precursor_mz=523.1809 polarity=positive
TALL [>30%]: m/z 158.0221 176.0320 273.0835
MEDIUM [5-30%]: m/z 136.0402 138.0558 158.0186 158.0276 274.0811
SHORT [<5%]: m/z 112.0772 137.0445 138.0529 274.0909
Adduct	[2M+Na]+
Neutral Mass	250.0954
Formula	C12H14N2O4
Fragments	158.0221 C7H5NNaO2+, 138.0558 C7H8NO2+, 136.0402 C7H6NO2+
Rdbe	7
Groups	carboxylic acid; amide; pyridine; pyrrolidine
Smiles	O=C(O)C1CCCN1C(=O)Cn1ccccc1=O
Instrument	Bruker timsTOF Pro 2
Collision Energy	60 eV
Ccs	204.9
